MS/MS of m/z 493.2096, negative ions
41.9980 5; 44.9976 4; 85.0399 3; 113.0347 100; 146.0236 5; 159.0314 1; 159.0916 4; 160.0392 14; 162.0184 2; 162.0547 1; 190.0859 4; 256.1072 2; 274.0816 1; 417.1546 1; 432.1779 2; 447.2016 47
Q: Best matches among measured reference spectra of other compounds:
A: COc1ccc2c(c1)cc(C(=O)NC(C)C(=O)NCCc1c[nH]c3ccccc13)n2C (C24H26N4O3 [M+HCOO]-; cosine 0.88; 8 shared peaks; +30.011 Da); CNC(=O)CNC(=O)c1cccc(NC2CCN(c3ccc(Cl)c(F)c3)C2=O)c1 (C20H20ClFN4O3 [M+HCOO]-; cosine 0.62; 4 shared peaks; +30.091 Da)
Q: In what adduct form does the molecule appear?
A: [M+HCOO]-
Q: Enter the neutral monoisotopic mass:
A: 448.2111
Q: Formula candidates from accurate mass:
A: C25H34ClFN2S (-0.3 ppm), C25H28N4O4 (+0.8 ppm), C20H29ClN8O2 (+2.7 ppm); 84 CHNOPSFCl formulas within 5 ppm
Q: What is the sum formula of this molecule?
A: C25H28N4O4
Q: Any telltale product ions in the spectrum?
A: 41.9980 = cyanate
Q: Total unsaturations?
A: 14
Q: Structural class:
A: Organic acids and derivatives > Carboxylic acids and derivatives
Q: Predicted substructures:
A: amide; methoxy; benzene ring; indole
Q: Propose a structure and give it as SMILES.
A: COc1ccc(OC)c2c1cc(C(=O)NC(C)C(=O)NCCc1c[nH]c3ccccc13)n2C
Q: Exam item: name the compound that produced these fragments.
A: N-((2S)-1-((2-(1H-indol-3-yl)ethyl)amino)-1-oxopropan-2-yl)-4,7-dimethoxy-1-methyl-1H-indole-2-carboxamide
Q: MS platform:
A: Orbitrap ID-X
Q: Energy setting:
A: stepped or merged NCE 15/20/60
